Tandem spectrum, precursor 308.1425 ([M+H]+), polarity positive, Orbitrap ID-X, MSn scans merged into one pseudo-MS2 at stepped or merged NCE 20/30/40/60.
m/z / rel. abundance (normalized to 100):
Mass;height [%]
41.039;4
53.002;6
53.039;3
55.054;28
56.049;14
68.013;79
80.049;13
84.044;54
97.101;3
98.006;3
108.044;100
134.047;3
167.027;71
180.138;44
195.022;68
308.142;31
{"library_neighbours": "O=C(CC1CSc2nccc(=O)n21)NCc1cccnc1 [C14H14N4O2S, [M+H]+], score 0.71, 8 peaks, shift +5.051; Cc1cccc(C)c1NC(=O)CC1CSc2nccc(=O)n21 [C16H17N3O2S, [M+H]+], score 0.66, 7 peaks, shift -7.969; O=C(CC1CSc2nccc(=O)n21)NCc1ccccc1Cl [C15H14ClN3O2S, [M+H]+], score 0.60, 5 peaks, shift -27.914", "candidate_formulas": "C15H21N3O2S (-0.7 ppm), C9H20F3N3O5 (-0.9 ppm), C13H23FNO4P (+1.1 ppm), C8H21N9S2 (-3.0 ppm), C10H21F4N3OS (+3.5 ppm); 15 CHNOPSFCl formulas within 5 ppm", "formula": "C15H21N3O2S", "groups": "amide, thioether, pyrimidine", "smiles": "O=C(CC1CSc2nccc(=O)n21)NC1CCCCCC1"}
